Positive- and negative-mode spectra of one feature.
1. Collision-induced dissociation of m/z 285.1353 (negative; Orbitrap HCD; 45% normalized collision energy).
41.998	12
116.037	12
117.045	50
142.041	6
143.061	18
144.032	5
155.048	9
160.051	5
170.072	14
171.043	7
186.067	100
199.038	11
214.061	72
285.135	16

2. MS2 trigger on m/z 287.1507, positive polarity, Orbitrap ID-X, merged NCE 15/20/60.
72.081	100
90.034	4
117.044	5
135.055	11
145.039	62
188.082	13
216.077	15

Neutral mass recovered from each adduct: 286.1426 from 285.1353 as [M-H]-; 286.1434 from 287.1507 as [M+H]+.
Question: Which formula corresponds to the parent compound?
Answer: C15H18N4O2
Question: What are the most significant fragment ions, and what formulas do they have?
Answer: from the [M-H]- precursor, 214.061 C11H8N3O2-; 186.067 C10H8N3O-; 170.072 C10H8N3-; 117.045 C7H5N2-; 116.037 C7H4N2-
Question: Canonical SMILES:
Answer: CC(NC(=O)c1ccc2cn[nH]c2c1)C(=O)N1CCCC1
Question: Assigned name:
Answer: N-[1-oxo-1-(pyrrolidin-1-yl)propan-2-yl]-1H-indazole-6-carboxamide
